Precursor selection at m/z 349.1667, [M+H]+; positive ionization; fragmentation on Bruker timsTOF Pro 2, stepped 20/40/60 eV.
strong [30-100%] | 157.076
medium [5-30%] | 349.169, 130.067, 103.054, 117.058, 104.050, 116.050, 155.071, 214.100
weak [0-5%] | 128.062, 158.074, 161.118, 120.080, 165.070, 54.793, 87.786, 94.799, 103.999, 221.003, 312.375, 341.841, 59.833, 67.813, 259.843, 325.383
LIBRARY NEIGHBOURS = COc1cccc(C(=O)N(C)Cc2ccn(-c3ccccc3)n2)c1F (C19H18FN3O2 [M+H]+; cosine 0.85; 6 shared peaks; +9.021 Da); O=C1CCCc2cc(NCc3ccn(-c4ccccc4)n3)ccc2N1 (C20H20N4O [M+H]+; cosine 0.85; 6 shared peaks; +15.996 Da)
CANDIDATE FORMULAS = C20H20N4O2 (+2.3 ppm), C20H28OS2 (+3.6 ppm), C11H26ClFN4O5 (+5.3 ppm); 61 CHNOPSFCl formulas within 10 ppm
FORMULA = C20H20N4O2
FRAGMENTS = 157.076 C10H9N2+; 130.067 C9H8N+; 117.058 C8H7N+; 104.050 C7H6N+; 103.054 C8H7+
SMILES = CNC(=O)C1CN(Cc2ccn(-c3ccccc3)n2)c2ccccc2O1
